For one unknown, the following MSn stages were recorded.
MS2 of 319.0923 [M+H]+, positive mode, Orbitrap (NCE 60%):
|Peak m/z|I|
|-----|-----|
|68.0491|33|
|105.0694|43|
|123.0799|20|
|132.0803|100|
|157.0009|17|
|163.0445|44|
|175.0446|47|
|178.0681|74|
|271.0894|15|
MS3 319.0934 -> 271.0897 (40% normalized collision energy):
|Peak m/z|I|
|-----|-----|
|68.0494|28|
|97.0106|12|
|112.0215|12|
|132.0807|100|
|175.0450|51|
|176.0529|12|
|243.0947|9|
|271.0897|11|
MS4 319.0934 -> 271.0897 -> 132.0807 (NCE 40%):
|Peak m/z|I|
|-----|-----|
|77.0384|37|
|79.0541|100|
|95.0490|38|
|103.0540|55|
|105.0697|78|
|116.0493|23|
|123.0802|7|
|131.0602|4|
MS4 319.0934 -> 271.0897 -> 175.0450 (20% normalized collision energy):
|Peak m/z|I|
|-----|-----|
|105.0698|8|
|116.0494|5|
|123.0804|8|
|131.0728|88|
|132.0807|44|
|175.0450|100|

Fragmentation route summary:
C16H19N2OS2+ -(CH4S)-> C15H15N2OS+
Q: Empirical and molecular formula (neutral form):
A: C16H18N2OS2
Q: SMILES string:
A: CSc1nc2c(c(=O)n1-c1cc(C)cc(C)c1)SC(C)C2
